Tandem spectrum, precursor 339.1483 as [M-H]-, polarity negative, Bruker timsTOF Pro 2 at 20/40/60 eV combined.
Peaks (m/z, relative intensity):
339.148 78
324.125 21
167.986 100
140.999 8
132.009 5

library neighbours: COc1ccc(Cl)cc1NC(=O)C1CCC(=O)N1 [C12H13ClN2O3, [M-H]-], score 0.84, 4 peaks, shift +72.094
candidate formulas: C17H25ClN2O3 (+0.6 ppm), C15H24N4O3S (-3.9 ppm), C15H29FO3S2 (+4.0 ppm), C18H20N4O3 (+6.0 ppm); 49 CHNOPSFCl formulas within 10 ppm
formula: C17H25ClN2O3
groups: amide; methoxy; secondary amine; benzene ring; aryl chloride
name: N-(3-chloro-4-methoxyphenyl)-3-methyl-2-[(oxan-4-yl)amino]butanamide
smiles: COc1ccc(NC(=O)C(NC2CCOCC2)C(C)C)cc1Cl
